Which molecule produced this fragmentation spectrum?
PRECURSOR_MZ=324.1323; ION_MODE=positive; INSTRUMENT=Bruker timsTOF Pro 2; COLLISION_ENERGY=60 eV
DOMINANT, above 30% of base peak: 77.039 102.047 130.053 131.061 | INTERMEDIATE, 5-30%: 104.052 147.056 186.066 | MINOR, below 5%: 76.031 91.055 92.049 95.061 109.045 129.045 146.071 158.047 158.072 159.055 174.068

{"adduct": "[M+H]+", "neutral_mass": "323.1245", "precursor_ion": "C16H17F3N3O+", "fragments": "186.066 C10H8N3O+, 146.071 C8H8N3+, 131.061 C8H7N2+, 130.053 C8H6N2+, 77.039 C6H5+", "diagnostic_ions": "77.039 = phenyl", "formula": "C16H16F3N3O", "rdbe": "9", "groups": "amide, benzene ring, trifluoromethyl", "smiles": "O=C(NCC1(C(F)(F)F)CCCC1)c1cnnc2ccccc12"}
